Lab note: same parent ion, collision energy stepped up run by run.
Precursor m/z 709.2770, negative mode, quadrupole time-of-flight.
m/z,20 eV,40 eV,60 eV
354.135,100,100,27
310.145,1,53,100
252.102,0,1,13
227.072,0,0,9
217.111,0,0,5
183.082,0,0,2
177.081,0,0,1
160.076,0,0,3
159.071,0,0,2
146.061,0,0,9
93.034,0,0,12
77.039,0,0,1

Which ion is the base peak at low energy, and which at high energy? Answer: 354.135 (C20H20NO5-) and 310.145 (C19H20NO3-), respectively.
How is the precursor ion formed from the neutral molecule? [2M-H]-
Fragment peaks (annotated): 354.135 C20H20NO5-; 310.145 C19H20NO3-; 252.102 C16H14NO2-; 93.034 C6H5O-
Formula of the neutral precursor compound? C20H21NO5
Structural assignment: O=C(O)CC1COCCN1C(=O)c1ccc(COc2ccccc2)cc1
Compound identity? 2-{4-[4-(phenoxymethyl)benzoyl]morpholin-3-yl}acetic acid
